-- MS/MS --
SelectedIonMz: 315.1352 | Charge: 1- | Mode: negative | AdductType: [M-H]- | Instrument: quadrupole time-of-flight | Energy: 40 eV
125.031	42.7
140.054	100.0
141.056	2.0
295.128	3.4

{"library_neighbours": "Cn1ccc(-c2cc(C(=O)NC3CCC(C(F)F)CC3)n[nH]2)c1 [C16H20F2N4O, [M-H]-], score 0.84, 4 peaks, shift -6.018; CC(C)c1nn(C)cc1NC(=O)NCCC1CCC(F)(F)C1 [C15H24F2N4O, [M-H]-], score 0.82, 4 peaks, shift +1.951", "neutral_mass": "316.1421", "formula": "C15H22F2N2OS", "fragments": "295.128 C15H20FN2OS-, 140.054 C7H10NS-, 125.031 C6H7NS-", "groups": "amide; thiazole", "smiles": "CC(C)(C)c1csc(CNC(=O)C2CCC(F)(F)CC2)n1"}
